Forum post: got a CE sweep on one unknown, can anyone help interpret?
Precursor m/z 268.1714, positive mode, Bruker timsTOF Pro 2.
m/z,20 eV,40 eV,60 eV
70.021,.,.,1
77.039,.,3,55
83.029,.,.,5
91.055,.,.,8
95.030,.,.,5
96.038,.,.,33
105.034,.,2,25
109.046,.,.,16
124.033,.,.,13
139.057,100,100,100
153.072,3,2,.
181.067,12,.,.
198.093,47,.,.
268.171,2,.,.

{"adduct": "[M+H]+", "fragments": "198.093 C10H13FNO2+; 181.067 C10H10FO2+; 139.057 C8H8FO+; 124.033 C7H5FO+; 109.046 C7H6F+; 96.038 C6H5F+; 77.039 C6H5+", "formula": "C15H22FNO2", "smiles": "CCC(C)(C)NC(=O)CCc1ccc(OC)c(F)c1"}
